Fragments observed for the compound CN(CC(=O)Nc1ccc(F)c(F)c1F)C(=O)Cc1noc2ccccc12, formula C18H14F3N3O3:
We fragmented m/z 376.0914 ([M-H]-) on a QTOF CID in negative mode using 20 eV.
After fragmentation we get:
118.030,42 = C7H4NO-; 146.022,40 = C6H3F3N-; 158.025,25 = C9H4NO2-; 197.053,290 = C9H7F2N2O-; 201.067,63 = C11H9N2O2-; 203.083,213 = C11H11N2O2-; 217.059,1000 = C9H8F3N2O-; 229.062,286 = C12H9N2O3-; 376.091,64 = C18H13F3N3O3-
CCS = 182.4
